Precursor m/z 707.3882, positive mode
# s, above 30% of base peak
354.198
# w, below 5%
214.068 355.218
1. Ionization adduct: [2M+H]+
2. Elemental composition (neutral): C21H24FN3O
3. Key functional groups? amide; tertiary amine; benzene ring; pyridine; piperazine; aryl fluoride
4. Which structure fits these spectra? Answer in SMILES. C1CC1CN1CCN(C(=O)c2cc(C3CC3)nc3ccc(F)cc23)CC1
5. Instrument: Bruker timsTOF Pro 2
6. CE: stepped 20/40/60 eV
7. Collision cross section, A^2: 276.5
